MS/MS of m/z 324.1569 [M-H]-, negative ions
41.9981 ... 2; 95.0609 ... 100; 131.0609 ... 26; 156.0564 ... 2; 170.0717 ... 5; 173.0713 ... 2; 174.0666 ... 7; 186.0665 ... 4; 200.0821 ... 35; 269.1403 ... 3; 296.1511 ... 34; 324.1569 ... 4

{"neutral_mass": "325.1651", "candidate_formulas": "C14H29FNO2PS (+0.3 ppm), C13H25F2N3O2S (+1.9 ppm), C16H19N7O (-2.9 ppm); 17 CHNOPSFCl formulas within 5 ppm", "formula": "C16H19N7O", "groups": "amide, benzene ring, pyrazole", "name": "EiM08-40251", "smiles": "Cc1cc(C)n(CCNC(=O)c2ccc(C)c(-n3cnnn3)c2)n1", "instrument": "Orbitrap ID-X", "collision_energy": "NCE 30"}
